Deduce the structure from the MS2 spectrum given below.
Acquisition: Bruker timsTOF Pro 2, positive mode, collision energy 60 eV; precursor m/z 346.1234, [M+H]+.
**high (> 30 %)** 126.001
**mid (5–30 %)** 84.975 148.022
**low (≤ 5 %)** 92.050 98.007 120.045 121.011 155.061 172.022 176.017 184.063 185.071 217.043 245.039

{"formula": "C17H19N3O3S", "smiles": "Cc1nscc1C(=O)Nc1cccc(C(=O)N2CCCC(O)C2)c1"}
